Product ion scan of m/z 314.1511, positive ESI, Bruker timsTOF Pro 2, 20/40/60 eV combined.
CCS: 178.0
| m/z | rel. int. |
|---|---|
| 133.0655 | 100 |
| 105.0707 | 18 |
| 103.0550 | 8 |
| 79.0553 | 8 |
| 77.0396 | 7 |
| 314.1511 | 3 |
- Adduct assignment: [M+H]+
- Proposed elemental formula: C17H19N3O3
- What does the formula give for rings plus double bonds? 10
- Top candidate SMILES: c1(C(=O)N2CCN(C(=O)c3ccon3)CC2)ccc(CC)cc1
